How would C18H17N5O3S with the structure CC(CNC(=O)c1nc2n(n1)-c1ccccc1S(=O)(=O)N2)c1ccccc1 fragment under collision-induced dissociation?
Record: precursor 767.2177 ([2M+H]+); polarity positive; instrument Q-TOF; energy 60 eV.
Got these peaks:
m/z 266.0348: 100, 91.0553: 28 [C7H7+], 119.0865: 12 [C9H11+].
CCS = 267.9
